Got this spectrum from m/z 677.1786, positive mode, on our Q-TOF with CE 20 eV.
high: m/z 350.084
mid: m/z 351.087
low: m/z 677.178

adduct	[2M+Na]+
formula	C15H18FNO4S
